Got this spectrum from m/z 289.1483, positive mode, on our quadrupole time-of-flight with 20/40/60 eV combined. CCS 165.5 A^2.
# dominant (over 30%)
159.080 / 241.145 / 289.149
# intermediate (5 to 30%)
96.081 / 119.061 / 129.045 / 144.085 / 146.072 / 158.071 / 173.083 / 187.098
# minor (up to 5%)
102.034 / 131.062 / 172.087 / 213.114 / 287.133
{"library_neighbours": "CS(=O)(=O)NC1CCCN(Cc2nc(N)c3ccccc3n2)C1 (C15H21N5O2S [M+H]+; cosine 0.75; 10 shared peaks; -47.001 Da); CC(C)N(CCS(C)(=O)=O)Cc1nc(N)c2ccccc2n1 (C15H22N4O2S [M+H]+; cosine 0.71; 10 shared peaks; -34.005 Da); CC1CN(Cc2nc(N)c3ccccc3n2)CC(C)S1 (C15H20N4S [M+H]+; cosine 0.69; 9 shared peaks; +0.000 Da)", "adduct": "[M+H]+", "neutral_mass": "288.1409", "formula": "C15H20N4S", "neutral_losses": "CH4S (methanethiol) to 241.145", "smiles": "CSCC1CCCN1Cc1nc(N)c2ccccc2n1"}
